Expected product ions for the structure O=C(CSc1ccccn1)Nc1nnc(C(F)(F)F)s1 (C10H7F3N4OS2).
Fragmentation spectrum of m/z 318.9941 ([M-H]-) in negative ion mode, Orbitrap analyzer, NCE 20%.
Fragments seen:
57.9752 2 CNS-
167.9840 31
184.9451 13
245.0103 48
318.9931 100 C10H6F3N4OS2-
